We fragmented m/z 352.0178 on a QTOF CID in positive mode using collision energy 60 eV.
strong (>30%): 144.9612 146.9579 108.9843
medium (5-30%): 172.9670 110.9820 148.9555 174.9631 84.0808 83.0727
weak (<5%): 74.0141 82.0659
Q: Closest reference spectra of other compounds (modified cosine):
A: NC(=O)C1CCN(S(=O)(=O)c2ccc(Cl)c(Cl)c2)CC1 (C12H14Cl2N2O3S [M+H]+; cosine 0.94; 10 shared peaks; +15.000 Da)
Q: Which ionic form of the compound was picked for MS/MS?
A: [M+H]+
Q: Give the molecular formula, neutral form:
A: C13H15Cl2NO4S
Q: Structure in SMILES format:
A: COC(=O)C1CCCCN1S(=O)(=O)c1cc(Cl)ccc1Cl
